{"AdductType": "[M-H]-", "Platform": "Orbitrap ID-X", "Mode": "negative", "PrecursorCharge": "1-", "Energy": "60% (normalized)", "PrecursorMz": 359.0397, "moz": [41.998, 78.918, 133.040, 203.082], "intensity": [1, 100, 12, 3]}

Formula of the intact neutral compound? C17H17BrN2O2
What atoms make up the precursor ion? C17H16BrN2O2-
Exercise: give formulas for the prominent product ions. 133.040 C7H5N2O-; 78.918 Br-
What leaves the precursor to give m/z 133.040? C10H11BrO
Calculate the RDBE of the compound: 10
Class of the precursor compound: Benzenoids > Benzene and substituted derivatives > Anilides
Write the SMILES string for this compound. c1ccc(Br)c(C(=O)Nc2cccc(NC(=O)CCC)c2)c1
